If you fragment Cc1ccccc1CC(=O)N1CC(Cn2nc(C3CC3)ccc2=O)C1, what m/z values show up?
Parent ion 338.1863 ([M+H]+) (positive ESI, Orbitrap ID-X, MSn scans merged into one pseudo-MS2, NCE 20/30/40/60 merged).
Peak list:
51.0229	8
65.0385	7
67.0542	12
70.0650	10
77.0385	7
80.0130	6
92.0494	8
93.0572	16
94.0650	5
95.0491	12
105.0698	53
115.0541	5
121.0521	11
137.0708	56
149.0708	34
189.1022	74
202.1226	49
206.1286	5
207.1128	100
338.1859	52
